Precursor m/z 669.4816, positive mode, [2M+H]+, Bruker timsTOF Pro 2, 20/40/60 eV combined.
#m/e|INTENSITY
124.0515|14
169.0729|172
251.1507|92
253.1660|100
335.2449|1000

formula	C18H30N4O2
smiles	CC(NC(=O)c1cnn(CC(=O)NC2CCCCC2)c1)C(C)(C)C
